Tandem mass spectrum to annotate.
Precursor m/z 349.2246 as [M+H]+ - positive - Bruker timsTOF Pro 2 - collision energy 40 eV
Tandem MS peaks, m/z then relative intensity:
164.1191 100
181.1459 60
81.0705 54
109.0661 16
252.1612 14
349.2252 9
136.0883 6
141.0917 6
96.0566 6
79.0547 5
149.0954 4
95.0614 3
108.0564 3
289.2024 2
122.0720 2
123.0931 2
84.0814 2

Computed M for [M+H]+: 349.2246 - 1.0073 = 348.2173
20 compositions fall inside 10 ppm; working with C18H28N4O3 (+3.4 ppm; RDBE 7).
Can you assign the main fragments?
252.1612 C14H22NO3+, loss of C4H7N3
181.1459 C9H17N4+, loss of C9H12O3
164.1191 C9H14N3+, loss of C9H15NO3
141.0917 C8H13O2+, loss of C10H16N4O
136.0883 C7H10N3+, loss of C11H19NO3
109.0661 C7H9O+, loss of C11H20N4O2
81.0705 C6H9+, loss of C12H20N4O3
Q: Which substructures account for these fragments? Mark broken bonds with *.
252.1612 *CCCC(C*)NC(=O)C1CCC(C(=O)OC)CC1
181.1459 *NC1CCCN(c2ccnn2C)C1
164.1191 *C1CCCN(c2ccnn2C)C1
141.0917 *C1CCC(C(=O)OC)CC1
ID: COC(=O)C1CCC(C(=O)NC2CCCN(c3ccnn3C)C2)CC1  FORMULA: C18H28N4O3
